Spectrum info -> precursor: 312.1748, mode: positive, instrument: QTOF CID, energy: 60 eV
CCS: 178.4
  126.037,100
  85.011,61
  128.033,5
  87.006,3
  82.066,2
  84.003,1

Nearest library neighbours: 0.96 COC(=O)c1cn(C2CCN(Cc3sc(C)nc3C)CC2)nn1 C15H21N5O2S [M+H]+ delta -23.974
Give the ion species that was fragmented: [M+H]+
State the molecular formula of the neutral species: C15H25N3O2S
The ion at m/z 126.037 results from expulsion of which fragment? C9H18N2O2
Please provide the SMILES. Cc1nc(C(C)NC(=O)NCC2CCOC2C(C)C)cs1
